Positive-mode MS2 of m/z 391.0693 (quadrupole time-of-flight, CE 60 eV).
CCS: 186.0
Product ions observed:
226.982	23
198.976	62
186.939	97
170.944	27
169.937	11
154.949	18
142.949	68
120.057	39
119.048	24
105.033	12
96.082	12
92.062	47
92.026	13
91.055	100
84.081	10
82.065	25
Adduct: [M+H]+
Neutral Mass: 390.0613
Precursor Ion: C15H24BrN2O3S+
Fragments: 198.976 C8H8BrO+, 142.949 C5H4Br+, 120.057 C8H8O+, 92.062 C7H8+, 91.055 C7H7+
Diagnostic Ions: 84.081 = tetrahydropyridinium (piperidine type)
Formula: C15H23BrN2O3S
Rdbe: 5
Groups: secondary amine; sulfonamide; benzene ring; piperidine; aryl bromide
Smiles: C(C)Oc1ccc(S(=O)(=O)N2CCCC(CNC)C2)cc1Br
